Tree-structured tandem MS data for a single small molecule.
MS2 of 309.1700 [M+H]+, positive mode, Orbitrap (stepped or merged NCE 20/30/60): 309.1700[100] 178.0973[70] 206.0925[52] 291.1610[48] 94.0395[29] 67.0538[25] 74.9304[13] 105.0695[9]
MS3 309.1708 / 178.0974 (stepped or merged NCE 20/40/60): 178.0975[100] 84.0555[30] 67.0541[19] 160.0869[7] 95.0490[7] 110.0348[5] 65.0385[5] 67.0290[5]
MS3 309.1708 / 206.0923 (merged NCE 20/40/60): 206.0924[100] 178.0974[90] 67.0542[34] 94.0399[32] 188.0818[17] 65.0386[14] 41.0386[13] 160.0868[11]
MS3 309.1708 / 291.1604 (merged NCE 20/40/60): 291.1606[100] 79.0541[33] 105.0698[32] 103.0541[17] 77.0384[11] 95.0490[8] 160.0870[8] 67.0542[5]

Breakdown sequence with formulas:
C18H21N4O+, minus H2O gives C18H19N4+
{"formula": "C18H20N4O", "smiles": "c1(C)cc(C)cc(NC(=O)c2cc(C(C)C)n3nccc3n2)c1", "name": "N-(3,5-DIMETHYLPHENYL)-7-(PROPAN-2-YL)PYRAZOLO[1,5-A]PYRIMIDINE-5-CARBOXAMIDE"}
